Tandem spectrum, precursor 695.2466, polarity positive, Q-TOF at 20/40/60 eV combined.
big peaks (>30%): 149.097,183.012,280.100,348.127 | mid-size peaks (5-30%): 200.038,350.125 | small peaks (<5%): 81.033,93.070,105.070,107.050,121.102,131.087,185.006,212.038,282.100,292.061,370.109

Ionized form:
[2M+H]+
Formula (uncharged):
C18H21NO4S
Product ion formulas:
348.127 C18H22NO4S+; 280.100 C14H18NO3S+; 200.038 C8H10NO3S+; 183.012 C8H7O3S+; 149.097 C10H13O+
SMILES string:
c1cc(C(=O)N2CCC(C)CC2c2ccco2)cc(S(C)(=O)=O)c1
Exam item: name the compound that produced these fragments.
2-(furan-2-yl)-1-(3-methanesulfonylbenzoyl)-4-methylpiperidine
